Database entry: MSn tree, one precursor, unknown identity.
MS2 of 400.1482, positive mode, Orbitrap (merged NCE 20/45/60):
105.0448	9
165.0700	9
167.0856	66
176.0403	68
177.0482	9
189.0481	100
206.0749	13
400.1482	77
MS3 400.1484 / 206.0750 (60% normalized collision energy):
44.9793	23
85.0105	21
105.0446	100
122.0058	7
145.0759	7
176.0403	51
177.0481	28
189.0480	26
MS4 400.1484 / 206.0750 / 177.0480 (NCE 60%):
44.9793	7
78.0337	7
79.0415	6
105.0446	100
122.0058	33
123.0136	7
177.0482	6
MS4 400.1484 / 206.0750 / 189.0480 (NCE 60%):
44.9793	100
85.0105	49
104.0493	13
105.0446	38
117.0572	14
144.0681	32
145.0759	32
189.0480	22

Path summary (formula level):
C24H22N3OS+, minus C14H10O gives C10H12N3S+, minus CH3N gives C9H9N2S+
C24H22N3OS+, minus C14H10O gives C10H12N3S+, minus H3N gives C10H9N2S+
Q: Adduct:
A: [M+H]+
Q: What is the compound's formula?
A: C24H21N3OS
Q: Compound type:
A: Diphenylmethanes
Q: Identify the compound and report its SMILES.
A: c1cnccc1-c1nc(CCNC(=O)C(c2ccccc2)c2ccccc2)cs1
